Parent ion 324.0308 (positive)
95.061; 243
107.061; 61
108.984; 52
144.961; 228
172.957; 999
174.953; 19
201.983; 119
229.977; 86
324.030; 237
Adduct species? [M+H]+
Formulas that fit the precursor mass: C14H7F2NO6 (-1.9 ppm), C11H10N5O3PS (-2.1 ppm), C14H11Cl2N3O2 (+2.1 ppm), C8H11ClF4N3O2P (+6.7 ppm); 90 CHNOPSFCl formulas within 10 ppm
Molecular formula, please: C14H11Cl2N3O2
MS2 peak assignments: 229.977 C9H6Cl2NO2+; 201.983 C8H6Cl2NO+; 172.957 C7H3Cl2O+; 144.961 C6H3Cl2+; 108.984 C6H2Cl+; 107.061 C6H7N2+; 95.061 C5H7N2+
Structure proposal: O=C(CNC(=O)c1ccc(Cl)cc1Cl)Nc1cccnc1
Instrument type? Bruker timsTOF Pro 2
CE: stepped 20/40/60 eV
Collision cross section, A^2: 177.3
